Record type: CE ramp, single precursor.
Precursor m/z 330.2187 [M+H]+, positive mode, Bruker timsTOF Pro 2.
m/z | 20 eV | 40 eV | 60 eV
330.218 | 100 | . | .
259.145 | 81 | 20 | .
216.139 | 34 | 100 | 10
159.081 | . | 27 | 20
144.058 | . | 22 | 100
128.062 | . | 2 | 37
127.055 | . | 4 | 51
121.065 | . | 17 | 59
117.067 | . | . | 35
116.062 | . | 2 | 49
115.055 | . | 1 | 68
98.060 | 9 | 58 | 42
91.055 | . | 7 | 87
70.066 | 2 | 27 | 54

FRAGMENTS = 259.145 C15H19N2O2+; 216.139 C14H18NO+; 159.081 C11H11O+; 128.062 C10H8+; 127.055 C10H7+; 121.065 C8H9O+; 116.062 C9H8+; 115.055 C9H7+
FORMULA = C19H27N3O2
SMILES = C=CCN(C)C(=O)NC1CCN(C2CC2)C1c1cccc(OC)c1
